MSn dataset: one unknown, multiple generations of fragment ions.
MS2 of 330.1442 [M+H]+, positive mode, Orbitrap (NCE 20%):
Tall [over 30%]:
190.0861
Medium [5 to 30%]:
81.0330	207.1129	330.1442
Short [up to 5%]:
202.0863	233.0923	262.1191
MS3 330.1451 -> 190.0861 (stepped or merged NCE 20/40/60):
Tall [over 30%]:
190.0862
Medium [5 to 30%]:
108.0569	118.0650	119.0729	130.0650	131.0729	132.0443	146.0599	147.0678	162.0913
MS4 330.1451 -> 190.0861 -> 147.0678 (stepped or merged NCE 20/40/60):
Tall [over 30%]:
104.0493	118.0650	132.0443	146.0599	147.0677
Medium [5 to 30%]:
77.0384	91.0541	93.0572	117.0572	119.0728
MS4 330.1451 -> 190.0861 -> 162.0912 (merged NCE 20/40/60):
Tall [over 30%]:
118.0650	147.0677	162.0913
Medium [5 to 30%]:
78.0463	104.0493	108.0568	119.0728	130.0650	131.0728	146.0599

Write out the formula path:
C17H20N3O4+ -(C6H8N2O2)-> C11H12NO2+ -(C2H3O)-> C9H9NO+
C17H20N3O4+ -(C6H8N2O2)-> C11H12NO2+ -(CO)-> C10H12NO+
Formula: C17H19N3O4
Smiles: COc1cccc(N2CC(NC(=O)NCc3ccco3)CC2=O)c1
